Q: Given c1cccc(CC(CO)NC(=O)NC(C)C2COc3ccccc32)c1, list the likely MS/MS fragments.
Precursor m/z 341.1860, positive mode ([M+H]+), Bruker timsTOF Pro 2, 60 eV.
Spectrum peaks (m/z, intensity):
# WEAK [up to 5%]
115.0545 [C9H7+]
# MEDIUM [5 to 30%]
117.0700 [C9H9+], 105.0701 [C8H9+]
# STRONG [over 30%]
91.0543 [C7H7+]
